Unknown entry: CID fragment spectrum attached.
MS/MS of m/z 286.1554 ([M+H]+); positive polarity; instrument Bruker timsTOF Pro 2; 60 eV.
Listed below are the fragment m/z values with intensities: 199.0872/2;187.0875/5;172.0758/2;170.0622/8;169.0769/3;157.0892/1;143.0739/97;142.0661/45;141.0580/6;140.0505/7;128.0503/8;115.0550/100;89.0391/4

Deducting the [M+H]+ adduct from the precursor gives 286.1554 - 1.0073 = 285.1481 Da.
Candidates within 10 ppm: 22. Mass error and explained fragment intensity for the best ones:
C7H21FN7O2P +1.0 ppm, 61%
C9H19N9S -1.0 ppm, 36%
C16H19N3O2 +1.4 ppm, 96%
C9H16FN9O +6.8 ppm, 95%
C14H18F3N3 +10.0 ppm, 70%
Note: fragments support C16H19N3O2 best. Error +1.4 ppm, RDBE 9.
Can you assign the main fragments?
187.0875 C11H11N2O+, loss of C5H9NO
170.0622 C11H8NO+, loss of C5H12N2O
143.0739 C10H9N+, loss of C6H11N2O2
142.0661 C10H8N+, loss of C6H12N2O2
141.0580 C10H7N+, loss of C6H13N2O2
140.0505 C10H6N+, loss of C6H14N2O2
128.0503 C9H6N+, loss of C7H14N2O2
Fragment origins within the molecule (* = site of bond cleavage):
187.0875 *NC(=O)c1ccc2nc(C)ccc2c1
170.0622 *C(=O)c1ccc2nc(C)ccc2c1
143.0739 *c1ccc2nc(C)ccc2c1
142.0661 *c1ccc2nc(C)ccc2c1
Formula C16H19N3O2 - structure Cc1ccc2cc(C(=O)NCC3CNCCO3)ccc2n1.
